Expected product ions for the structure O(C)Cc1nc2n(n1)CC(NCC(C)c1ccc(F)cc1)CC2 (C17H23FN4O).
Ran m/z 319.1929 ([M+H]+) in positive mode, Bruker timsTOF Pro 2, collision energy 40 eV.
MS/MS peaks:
[95.061,0.10]
[96.056,0.44]
[109.045,0.32]
[122.072,0.13]
[137.077,0.11]
[232.125,1.00]
[270.141,0.32]
[287.167,0.31]
